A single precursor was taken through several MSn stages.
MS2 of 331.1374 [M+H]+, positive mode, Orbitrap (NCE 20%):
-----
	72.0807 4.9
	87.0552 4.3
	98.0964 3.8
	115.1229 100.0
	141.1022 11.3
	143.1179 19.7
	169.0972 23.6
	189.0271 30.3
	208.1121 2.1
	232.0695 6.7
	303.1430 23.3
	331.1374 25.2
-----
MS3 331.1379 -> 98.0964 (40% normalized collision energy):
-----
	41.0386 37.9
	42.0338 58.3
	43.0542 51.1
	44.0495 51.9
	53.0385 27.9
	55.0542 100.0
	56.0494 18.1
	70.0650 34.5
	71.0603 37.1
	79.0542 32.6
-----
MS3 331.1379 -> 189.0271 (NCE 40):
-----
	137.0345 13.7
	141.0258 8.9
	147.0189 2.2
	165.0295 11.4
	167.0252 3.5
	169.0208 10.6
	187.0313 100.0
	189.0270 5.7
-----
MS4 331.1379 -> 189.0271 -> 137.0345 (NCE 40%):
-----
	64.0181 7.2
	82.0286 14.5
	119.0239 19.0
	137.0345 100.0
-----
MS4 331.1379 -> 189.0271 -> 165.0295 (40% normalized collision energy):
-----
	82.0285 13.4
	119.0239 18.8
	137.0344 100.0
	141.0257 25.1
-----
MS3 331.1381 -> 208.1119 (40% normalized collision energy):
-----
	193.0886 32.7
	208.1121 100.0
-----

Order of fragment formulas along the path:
C14H18F3N4O2+ -(C8H6F3N3O2)-> C6H12N+
C14H18F3N4O2+ -(C7H14N2O)-> C7H4F3N2O+
Which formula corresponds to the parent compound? C14H17F3N4O2
Predicted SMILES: CC(C)C1C(=O)NCCN1C(=O)Nc1ccc(C(F)(F)F)nc1
